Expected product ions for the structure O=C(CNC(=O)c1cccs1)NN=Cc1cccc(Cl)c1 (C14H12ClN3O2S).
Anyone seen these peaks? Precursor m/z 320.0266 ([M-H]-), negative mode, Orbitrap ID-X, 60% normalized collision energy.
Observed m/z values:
(41.9980 1.00) = CNO-
(99.0193 0.96) = C3H3N2O2-
(82.9954 0.49) = C4H3S-
(117.0452 0.26) = C7H5N2-
(153.0216 0.21) = C7H6ClN2-
(116.9563 0.14)
(122.0061 0.14) = C6H4NS-
(80.9797 0.12) = C4HS-
